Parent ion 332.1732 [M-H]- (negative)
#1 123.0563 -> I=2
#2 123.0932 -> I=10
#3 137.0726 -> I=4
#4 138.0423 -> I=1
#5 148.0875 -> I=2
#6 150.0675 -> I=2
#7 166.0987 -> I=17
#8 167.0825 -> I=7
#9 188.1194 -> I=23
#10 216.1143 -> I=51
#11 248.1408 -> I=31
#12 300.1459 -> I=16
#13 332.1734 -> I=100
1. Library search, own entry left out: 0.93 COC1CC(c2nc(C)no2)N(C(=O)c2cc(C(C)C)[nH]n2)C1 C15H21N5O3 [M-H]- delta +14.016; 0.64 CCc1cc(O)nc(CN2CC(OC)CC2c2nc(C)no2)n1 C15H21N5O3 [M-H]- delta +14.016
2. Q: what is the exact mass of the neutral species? 333.1801
3. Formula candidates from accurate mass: C8H25ClFN9O2 (+0.3 ppm), C16H23N5O3 (+1.2 ppm), C14H25F2N5S (+1.8 ppm), C16H26ClF2N3 (+6.4 ppm), C16H28FNO3S (+9.3 ppm); 22 CHNOPSFCl formulas within 10 ppm
4. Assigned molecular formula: C16H23N5O3
5. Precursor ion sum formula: C16H22N5O3-
6. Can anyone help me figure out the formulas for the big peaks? 300.1459 C15H18N5O2-; 248.1408 C13H18N3O2-; 216.1143 C12H14N3O-; 188.1194 C11H14N3-; 167.0825 C8H11N2O2-; 166.0987 C8H12N3O-; 137.0726 C7H9N2O-; 123.0932 C7H11N2-
7. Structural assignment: COC1CC(c2nc(C)no2)N(C(=O)c2cc(CC(C)C)n[nH]2)C1
8. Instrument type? Bruker timsTOF Pro 2
9. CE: 20 eV
10. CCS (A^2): 189.3
